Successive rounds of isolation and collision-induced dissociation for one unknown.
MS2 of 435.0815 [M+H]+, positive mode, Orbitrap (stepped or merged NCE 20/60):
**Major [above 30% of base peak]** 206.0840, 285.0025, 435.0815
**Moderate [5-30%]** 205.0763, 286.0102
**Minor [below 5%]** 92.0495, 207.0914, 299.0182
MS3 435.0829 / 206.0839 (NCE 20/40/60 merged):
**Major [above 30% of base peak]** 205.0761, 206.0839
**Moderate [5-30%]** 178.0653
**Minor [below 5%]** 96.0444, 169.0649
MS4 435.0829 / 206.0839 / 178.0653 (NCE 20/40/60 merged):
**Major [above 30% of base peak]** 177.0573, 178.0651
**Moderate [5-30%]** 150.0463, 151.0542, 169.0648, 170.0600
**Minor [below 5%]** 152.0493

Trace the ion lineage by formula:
C22H20BrN4O+, minus C8H10BrN2O gives C14H10N2+, minus CH2N gives C13H8N+
1. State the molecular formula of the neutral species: C22H19BrN4O
2. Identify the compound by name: 3-[2-(4-BROMOPHENYL)IMIDAZO[1,2-A]PYRIDIN-3-YL]-N-[(PYRIDIN-3-YL)METHYL]PROPANAMIDE
3. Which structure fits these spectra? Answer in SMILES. Brc1ccc(-c2nc3ccccn3c2CCC(=O)NCc2cccnc2)cc1
